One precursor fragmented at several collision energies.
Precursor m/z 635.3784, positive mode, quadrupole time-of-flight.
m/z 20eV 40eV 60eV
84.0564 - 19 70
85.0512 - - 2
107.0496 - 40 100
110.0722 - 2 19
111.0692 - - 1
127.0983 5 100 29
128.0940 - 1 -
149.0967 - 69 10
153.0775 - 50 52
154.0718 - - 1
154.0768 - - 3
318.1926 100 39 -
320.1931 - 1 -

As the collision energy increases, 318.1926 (C16H24N5O2+) gives way to 107.0496 (C7H7O+) as the dominant ion.
Question: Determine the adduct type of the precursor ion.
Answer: [2M+H]+
Question: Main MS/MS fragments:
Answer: 318.1926 C16H24N5O2+; 153.0775 C6H9N4O+; 149.0967 C10H13O+; 127.0983 C5H11N4+; 110.0722 C5H8N3+; 107.0496 C7H7O+; 84.0564 C3H6N3+
Question: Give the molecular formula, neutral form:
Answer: C16H23N5O2
Question: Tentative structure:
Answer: C(=O)(NCc1ccc(OC(C)C)cc1)NC(C)c1nncn1C
